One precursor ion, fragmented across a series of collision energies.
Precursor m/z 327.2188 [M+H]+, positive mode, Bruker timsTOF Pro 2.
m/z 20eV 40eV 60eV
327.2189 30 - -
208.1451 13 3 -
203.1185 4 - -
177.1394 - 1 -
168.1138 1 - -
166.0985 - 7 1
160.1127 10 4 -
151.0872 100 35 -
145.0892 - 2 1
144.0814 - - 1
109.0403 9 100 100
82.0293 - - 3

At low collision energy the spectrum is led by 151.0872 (C8H11N2O+); at high energy, 109.0403 (C5H5N2O+) takes over.
1. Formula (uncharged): C19H26N4O
2. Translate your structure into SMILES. Cc1c(C(=O)N2Cc3ccccc3N(C)CC2C)cnn1C(C)C
